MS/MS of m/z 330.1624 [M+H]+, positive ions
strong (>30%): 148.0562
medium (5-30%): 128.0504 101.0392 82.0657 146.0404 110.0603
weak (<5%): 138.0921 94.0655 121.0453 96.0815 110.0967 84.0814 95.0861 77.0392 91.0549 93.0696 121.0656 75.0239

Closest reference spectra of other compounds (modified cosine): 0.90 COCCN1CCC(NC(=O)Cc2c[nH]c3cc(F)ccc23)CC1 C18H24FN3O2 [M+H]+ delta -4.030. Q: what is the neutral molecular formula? C18H20FN3O2. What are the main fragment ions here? 148.0562 C9H7FN+, 146.0404 C9H5FN+, 82.0657 C5H8N+. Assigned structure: O=C(Cc1c[nH]c2cc(F)ccc12)NC1CCC(=O)NC12CCC2. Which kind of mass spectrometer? Bruker timsTOF Pro 2. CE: 60 eV.
